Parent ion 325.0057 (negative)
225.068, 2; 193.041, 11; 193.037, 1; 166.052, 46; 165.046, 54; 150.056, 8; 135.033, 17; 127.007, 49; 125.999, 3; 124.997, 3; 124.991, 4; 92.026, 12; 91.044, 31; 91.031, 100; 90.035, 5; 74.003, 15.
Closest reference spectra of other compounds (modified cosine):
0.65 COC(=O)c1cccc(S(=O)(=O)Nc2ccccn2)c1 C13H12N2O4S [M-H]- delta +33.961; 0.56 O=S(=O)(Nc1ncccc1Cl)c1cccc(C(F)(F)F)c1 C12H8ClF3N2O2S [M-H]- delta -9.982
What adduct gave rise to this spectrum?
[M-H]-
Uncharged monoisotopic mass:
326.0128
Which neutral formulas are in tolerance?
C13H11ClN2O4S (+0.5 ppm), C14H12ClFN2S2 (+4.7 ppm), C12H14ClF2O2PS (+6.5 ppm), C12H6N8S2 (-8.3 ppm); 115 CHNOPSFCl formulas within 10 ppm
Based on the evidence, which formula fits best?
C13H11ClN2O4S
What's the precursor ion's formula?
C13H10ClN2O4S-
Main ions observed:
124.991 C5H2ClN2-, 91.031 C5H3N2-, 74.003 C5N-
Can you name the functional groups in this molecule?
ester; methoxy; sulfonamide; benzene ring; pyridine; aryl chloride
Tentative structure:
COC(=O)c1cccc(S(=O)(=O)Nc2ncccc2Cl)c1
Which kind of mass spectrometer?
Bruker timsTOF Pro 2
Which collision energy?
60 eV
Collision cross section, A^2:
171.7
